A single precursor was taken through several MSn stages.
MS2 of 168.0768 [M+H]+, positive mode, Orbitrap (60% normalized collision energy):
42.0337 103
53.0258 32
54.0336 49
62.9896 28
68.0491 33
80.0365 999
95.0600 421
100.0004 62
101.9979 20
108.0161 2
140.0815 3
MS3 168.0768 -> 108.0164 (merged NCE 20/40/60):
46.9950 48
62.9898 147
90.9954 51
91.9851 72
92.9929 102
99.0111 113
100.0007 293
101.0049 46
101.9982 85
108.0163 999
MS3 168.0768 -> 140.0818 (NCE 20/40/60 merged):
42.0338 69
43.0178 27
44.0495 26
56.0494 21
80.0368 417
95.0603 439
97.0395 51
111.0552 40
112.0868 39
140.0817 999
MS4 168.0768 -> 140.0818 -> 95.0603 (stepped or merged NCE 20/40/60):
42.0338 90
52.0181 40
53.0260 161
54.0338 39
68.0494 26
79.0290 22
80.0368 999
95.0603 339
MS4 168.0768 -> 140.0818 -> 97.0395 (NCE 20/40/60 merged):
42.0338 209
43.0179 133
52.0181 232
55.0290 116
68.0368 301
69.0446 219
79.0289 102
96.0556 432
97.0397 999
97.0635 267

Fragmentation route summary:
C7H10N3O2+ -(CO)-> C6H10N3O+ -(CH3NO)-> C5H7N2+
C7H10N3O2+ -(CO)-> C6H10N3O+ -(C2H5N)-> C4H5N2O+
Question: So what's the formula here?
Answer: C7H9N3O2
Question: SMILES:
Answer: CN(C)c1cnc(C(=O)O)cn1
